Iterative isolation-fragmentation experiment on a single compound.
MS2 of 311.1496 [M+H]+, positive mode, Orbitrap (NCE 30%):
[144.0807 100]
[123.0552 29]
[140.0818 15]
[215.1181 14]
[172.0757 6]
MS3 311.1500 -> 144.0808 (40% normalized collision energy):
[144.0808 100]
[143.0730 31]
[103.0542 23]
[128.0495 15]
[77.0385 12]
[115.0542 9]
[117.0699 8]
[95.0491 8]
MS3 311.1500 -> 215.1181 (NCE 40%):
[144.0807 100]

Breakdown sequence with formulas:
C17H19N4O2+ -(C7H9N3O2)-> C10H10N+
C17H19N4O2+ -(C4H4N2O)-> C13H15N2O+
FORMULA	C17H18N4O2
SMILES	Cn1cc(CC(=O)NCCn2ncccc2=O)c2ccccc21
